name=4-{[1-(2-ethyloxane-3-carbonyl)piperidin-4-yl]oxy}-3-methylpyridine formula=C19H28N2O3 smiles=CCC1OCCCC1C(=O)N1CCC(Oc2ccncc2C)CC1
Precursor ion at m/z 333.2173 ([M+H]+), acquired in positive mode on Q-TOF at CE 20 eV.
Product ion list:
# large
84.082 110.061 224.166 333.218
# medium
113.097 141.092 250.144
CCS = 193.3
